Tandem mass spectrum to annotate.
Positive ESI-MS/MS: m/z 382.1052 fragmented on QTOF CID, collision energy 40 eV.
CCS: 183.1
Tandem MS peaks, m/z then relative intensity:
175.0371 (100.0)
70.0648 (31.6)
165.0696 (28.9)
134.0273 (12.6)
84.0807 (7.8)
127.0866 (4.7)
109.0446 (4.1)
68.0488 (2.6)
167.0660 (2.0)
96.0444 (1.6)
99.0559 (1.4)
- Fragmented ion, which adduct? [M+H]+
- Calc. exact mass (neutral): 381.0970
- Can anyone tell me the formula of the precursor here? C14H19F3N3O4S+
- Formula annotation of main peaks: 175.0371 C8H6F3O+; 134.0273 C4H8NO2S+; 127.0866 C6H11N2O+; 70.0648 C4H8N+
- State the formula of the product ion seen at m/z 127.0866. C6H11N2O+
- Interpret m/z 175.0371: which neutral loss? C6H13N3O3S
- Notable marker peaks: 70.0648 = pyrrolinium (proline/pyrrolidine immonium)
- Formula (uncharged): C14H18F3N3O4S
- What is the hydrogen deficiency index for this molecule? 6
- Functional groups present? sulfonamide; urea; benzene ring; pyrrolidine; trifluoromethyl
- Give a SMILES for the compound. CNS(=O)(=O)C1CCN(C(=O)NCc2ccc(OC(F)(F)F)cc2)C1
- Molecule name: 3-(methylsulfamoyl)-N-{[4-(trifluoromethoxy)phenyl]methyl}pyrrolidine-1-carboxamide
